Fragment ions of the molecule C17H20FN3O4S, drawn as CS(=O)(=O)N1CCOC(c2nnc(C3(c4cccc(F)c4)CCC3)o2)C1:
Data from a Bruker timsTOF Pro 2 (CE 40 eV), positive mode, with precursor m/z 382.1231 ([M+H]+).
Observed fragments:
above 30% of base peak at m/z 84.045 [C4H6NO+], 149.077 [C10H10F+], 150.023 [C4H8NO3S+], 164.039 [C5H10NO3S+], 174.072, 191.062 [C10H8FN2O+], 244.089 [C13H11FN3O+], 354.094 [C15H17FN3O4S+].
5-30% at m/z 72.045 [C3H6NO+], 109.045 [C7H6F+], 219.094 [C12H12FN2O+], 242.073 [C13H9FN3O+], 245.098, 275.107, 303.138 [C16H18FN3O2+], 382.125 [C17H21FN3O4S+].
